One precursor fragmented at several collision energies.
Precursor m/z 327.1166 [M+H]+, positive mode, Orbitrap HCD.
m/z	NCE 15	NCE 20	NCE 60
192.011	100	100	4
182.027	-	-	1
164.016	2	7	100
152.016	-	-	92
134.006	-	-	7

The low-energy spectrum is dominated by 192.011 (C9H6NO2S+), the high-energy spectrum by 164.016 (C8H6NOS+).
{"fragments": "192.011 C9H6NO2S+, 164.016 C8H6NOS+, 152.016 C7H6NOS+", "formula": "C18H18N2O2S", "name": "2-{4-OXO-4H,5H-THIENO[3,2-C]PYRIDIN-5-YL}-N-[3-(PROPAN-2-YL)PHENYL]ACETAMIDE", "smiles": "CC(C)c1cccc(NC(=O)Cn2ccc3sccc3c2=O)c1"}
